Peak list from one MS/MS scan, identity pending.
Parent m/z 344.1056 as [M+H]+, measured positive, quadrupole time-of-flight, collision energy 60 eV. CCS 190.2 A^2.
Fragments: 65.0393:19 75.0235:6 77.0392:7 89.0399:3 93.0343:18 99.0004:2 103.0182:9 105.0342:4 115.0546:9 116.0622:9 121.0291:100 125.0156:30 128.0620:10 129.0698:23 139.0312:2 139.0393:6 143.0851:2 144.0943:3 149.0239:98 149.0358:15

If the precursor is [M+H]+, then M = 344.1056 - 1.0073 = 343.0983 Da.
Accurate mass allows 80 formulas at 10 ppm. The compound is C19H18ClNO3 (+2.3 ppm, 11 rings plus double bonds).
Key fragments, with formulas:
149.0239 C8H5O3+, loss of C11H14ClN
129.0698 C10H9+, loss of C9H10ClNO3
128.0620 C10H8+, loss of C9H11ClNO3
125.0156 C7H6Cl+, loss of C12H13NO3; chlorobenzyl
121.0291 C7H5O2+, loss of C12H14ClNO
93.0343 C6H5O+, loss of C13H14ClNO2
65.0393 C5H5+, loss of C14H14ClNO3
Name: 4-[4-(4-chlorophenyl)piperidine-1-carbonyl]benzoic acid; Formula: C19H18ClNO3; SMILES: O=C(O)c1ccc(C(=O)N2CCC(c3ccc(Cl)cc3)CC2)cc1
